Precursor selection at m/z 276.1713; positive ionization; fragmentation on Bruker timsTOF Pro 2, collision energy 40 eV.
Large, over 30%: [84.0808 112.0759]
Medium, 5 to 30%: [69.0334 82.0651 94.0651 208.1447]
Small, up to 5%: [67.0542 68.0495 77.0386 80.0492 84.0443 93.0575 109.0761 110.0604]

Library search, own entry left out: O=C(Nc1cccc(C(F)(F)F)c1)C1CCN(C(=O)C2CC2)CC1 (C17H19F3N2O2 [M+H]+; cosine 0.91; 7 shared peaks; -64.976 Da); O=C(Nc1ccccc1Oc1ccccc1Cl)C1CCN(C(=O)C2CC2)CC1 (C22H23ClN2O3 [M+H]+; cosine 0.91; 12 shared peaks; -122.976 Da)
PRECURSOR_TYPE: [M+H]+
Anyone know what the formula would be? C15H21N3O2
Note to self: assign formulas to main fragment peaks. 208.1447 C11H18N3O+; 112.0759 C6H10NO+; 94.0651 C6H8N+; 84.0808 C5H10N+; 69.0334 C4H5O+
Give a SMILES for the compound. O=C(C1CC1)N1CCC(c2nc(C3CCC3)no2)CC1
